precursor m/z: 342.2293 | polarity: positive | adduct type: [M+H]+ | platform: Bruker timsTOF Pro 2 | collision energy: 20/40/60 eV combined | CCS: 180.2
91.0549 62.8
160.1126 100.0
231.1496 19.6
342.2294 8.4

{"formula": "C19H27N5O", "fragments": "231.1496 C14H19N2O+; 160.1126 C11H14N+; 91.0549 C7H7+", "diagnostic_ions": "91.0549 = benzyl/tropylium", "rdbe": "9", "smiles": "CC(C)c1nncn1CCNC(=O)C1CCCN1Cc1ccccc1", "name": "1-benzyl-N-{2-[3-(propan-2-yl)-4H-1,2,4-triazol-4-yl]ethyl}pyrrolidine-2-carboxamide"}
